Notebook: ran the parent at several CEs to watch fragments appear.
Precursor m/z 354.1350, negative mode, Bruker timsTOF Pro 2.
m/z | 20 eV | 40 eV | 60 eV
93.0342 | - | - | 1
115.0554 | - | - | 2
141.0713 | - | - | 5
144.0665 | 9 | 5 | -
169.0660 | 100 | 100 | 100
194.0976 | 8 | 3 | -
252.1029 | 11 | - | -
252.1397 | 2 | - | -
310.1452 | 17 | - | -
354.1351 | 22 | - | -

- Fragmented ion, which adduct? [M-H]-
- Elemental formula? C20H21NO5
- Assigned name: 2-[4-(2-{[1,1'-biphenyl]-2-yloxy}acetyl)morpholin-3-yl]acetic acid
- Deduced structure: O=C(O)CC1COCCN1C(=O)COc1ccccc1-c1ccccc1
